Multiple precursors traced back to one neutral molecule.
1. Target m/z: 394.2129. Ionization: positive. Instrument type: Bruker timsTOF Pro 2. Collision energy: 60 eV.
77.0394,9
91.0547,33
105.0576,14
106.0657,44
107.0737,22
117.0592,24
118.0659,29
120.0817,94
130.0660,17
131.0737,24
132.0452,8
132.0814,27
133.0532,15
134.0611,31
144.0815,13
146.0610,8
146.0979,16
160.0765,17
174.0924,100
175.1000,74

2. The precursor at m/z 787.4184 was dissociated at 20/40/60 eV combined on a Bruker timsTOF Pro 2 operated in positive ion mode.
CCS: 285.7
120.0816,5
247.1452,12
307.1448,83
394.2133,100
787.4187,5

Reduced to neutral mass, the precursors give 393.2056 from 394.2129 as [M+H]+, 393.2056 from 787.4184 as [2M+H]+.
1. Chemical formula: C23H27N3O3
2. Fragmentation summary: from the [2M+H]+ precursor, 394.2133 C23H28N3O3+; 307.1448 C19H19N2O2+; 247.1452 C14H19N2O2+; 120.0816 C8H10N+
3. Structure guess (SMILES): Cc1ccc(N2CCC(Nc3cccc(C(=O)N4CCOCC4)c3C)C2=O)cc1
